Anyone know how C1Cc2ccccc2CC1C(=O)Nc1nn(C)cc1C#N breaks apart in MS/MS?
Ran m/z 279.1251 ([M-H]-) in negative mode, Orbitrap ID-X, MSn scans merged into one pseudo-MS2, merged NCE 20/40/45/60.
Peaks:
Big peaks, 30-100%:
279.1242 / 121.0517
Mid-size peaks, 5-30%:
106.0284 / 133.0157 / 65.0145
